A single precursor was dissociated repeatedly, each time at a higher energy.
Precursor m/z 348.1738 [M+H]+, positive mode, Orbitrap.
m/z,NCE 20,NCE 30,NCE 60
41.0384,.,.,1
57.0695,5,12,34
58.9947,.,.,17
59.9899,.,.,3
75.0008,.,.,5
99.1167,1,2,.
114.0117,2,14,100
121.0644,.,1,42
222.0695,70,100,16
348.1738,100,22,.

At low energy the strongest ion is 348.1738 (C18H26N3O2S+), but at high energy 114.0117 (C3H4N3S+) outgrows it.
1. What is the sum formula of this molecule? C18H25N3O2S
2. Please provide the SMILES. CCCCC(CC)C(=O)Nc1nnc(Cc2ccc(OC)cc2)s1
